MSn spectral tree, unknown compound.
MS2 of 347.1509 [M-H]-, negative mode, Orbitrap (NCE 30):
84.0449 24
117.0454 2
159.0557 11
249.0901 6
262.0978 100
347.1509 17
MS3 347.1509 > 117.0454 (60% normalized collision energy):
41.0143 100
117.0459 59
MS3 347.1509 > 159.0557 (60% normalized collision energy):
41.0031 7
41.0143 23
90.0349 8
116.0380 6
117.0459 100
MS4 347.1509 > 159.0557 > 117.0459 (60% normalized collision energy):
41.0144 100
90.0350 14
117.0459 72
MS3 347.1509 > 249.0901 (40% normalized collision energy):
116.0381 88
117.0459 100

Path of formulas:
C20H19N4O2- -(C13H14N2O2)-> C7H5N2-
C20H19N4O2- -(C11H12N2O)-> C9H7N2O- -(C2H2O)-> C7H5N2-
C20H19N4O2- -(C5H8NO)-> C15H11N3O-
1. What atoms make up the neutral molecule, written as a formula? C20H20N4O2
2. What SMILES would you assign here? O=C(NC(CN1CCCC1=O)c1ccccc1)c1cccc2cn[nH]c12
